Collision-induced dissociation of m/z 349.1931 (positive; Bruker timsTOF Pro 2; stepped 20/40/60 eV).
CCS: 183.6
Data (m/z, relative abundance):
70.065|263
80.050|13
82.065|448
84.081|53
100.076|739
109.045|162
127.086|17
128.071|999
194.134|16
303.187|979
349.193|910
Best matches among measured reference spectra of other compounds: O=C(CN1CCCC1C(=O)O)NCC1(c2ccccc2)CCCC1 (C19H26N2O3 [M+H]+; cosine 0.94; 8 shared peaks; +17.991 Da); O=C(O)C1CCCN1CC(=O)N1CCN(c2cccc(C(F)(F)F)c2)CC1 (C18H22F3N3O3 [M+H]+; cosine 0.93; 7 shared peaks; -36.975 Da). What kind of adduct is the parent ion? [M+H]+. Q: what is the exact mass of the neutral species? 348.1849. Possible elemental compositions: C20H29O3P (+1.1 ppm), C10H27F2N6O3P (+2.3 ppm), C19H25FN2O3 (+2.6 ppm), C16H30Cl2N4 (+3.1 ppm); 41 CHNOPSFCl formulas within 10 ppm. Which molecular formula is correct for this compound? C19H25FN2O3. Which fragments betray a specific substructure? 109.045 = fluorobenzyl; 70.065 = pyrrolinium (proline/pyrrolidine immonium). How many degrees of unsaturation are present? 8. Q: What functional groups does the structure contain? carboxylic acid; amide; tertiary amine; benzene ring; pyrrolidine; aryl fluoride. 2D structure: O=C(CN1CCCC1C(=O)O)NCC1(c2ccc(F)cc2)CCCC1. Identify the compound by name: (2R)-1-[({[1-(4-fluorophenyl)cyclopentyl]methyl}carbamoyl)methyl]pyrrolidine-2-carboxylic acid.
